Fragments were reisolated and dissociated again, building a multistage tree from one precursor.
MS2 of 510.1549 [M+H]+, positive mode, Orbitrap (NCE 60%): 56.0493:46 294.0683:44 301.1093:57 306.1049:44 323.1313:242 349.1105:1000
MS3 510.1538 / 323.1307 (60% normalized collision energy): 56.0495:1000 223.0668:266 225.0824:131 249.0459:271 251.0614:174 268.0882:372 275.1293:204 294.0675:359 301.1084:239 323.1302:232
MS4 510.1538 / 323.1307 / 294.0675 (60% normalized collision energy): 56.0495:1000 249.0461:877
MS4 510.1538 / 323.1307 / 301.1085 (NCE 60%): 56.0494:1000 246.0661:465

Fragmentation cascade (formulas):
C26H20F4N5O2+, minus C8H4F3NO gives C18H16FN4O+, minus FH3 gives C18H13N4O+
{"formula": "C26H19F4N5O2", "smiles": "Cc1cnc(-c2ccc(-c3ccc(NC(=O)Nc4cccc(C(F)(F)F)c4)cc3F)c3c2C(=O)NC3)[nH]1"}
